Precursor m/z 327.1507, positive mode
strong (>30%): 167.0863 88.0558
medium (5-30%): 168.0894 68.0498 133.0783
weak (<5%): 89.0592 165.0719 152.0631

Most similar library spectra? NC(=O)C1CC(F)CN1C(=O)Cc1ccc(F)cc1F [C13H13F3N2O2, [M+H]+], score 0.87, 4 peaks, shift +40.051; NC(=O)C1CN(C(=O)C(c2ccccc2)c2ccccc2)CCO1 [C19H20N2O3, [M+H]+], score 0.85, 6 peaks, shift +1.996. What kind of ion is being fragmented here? [M+H]+. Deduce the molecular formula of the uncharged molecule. C19H19FN2O2. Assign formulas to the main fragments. 133.0783 C5H10FN2O+; 88.0558 C4H7FN+; 68.0498 C4H6N+. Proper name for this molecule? (2S,4R)-1-(2-{[1,1'-biphenyl]-4-yl}acetyl)-4-fluoropyrrolidine-2-carboxamide. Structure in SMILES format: NC(=O)C1CC(F)CN1C(=O)Cc1ccc(-c2ccccc2)cc1. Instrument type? Bruker timsTOF Pro 2. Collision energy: 40 eV. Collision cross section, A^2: 182.3.
